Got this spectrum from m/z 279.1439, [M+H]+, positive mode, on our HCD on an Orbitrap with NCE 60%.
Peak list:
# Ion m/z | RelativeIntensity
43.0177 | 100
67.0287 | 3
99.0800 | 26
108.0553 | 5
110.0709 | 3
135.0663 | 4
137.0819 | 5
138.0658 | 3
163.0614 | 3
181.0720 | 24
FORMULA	C13H18N4O3
SMILES	C(CCC(C)=O)COc1nc(=O)n(C)c2ncn(C)c12
